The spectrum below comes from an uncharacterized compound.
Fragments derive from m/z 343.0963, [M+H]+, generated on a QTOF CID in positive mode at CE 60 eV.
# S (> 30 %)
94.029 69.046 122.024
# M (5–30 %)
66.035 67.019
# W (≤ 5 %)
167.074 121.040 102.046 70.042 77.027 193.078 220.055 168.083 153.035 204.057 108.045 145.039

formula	C17H15ClN4O2
smiles	O=C(NCC(c1ccc(Cl)cc1)n1ccnc1)c1cc[nH]c(=O)c1
name	N-[2-(4-chlorophenyl)-2-(1H-imidazol-1-yl)ethyl]-2-oxo-1,2-dihydropyridine-4-carboxamide
